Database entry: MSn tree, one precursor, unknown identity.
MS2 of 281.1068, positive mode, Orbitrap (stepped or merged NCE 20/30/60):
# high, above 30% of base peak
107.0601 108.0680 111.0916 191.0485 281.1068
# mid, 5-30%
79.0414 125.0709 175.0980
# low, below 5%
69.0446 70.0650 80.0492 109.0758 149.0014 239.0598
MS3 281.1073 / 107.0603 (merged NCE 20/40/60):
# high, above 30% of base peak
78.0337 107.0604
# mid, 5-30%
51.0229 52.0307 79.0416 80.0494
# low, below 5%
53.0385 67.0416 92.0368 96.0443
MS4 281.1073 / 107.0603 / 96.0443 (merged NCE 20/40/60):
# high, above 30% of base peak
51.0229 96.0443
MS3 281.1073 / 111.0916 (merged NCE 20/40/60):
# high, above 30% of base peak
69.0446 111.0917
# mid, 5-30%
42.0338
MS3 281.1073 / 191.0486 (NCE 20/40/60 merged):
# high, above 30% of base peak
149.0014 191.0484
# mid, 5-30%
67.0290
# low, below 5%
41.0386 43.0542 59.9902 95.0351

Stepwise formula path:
C12H17N4O2S+, minus C6H10N2O2S gives C6H7N2+
C12H17N4O2S+, minus C6H6N2O2S gives C6H11N2+
ADDUCT: [M+H]+
FORMULA: C12H16N4O2S
SMILES: CC(C)n1cnc(S(=O)(=O)N(C)c2cccnc2)c1
